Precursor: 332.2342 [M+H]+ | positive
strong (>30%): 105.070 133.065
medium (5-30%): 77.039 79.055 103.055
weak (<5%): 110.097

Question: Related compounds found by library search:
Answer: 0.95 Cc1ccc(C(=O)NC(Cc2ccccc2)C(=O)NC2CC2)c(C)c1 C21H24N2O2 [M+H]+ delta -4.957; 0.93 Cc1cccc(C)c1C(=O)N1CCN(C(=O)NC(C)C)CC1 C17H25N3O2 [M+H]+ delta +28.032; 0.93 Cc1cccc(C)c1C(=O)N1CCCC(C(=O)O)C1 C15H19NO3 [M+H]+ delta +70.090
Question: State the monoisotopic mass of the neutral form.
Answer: 331.2260
Question: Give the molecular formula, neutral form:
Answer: C19H29N3O2
Question: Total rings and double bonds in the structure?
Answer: 7
Question: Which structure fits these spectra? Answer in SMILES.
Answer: Cc1cccc(C)c1C(=O)NCC1CCN(CC(=O)N(C)C)CC1
Question: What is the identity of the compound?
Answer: N-({1-[(dimethylcarbamoyl)methyl]piperidin-4-yl}methyl)-2,6-dimethylbenzamide
Question: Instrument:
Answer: Bruker timsTOF Pro 2
Question: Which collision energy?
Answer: 60 eV
Question: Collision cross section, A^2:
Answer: 188.9
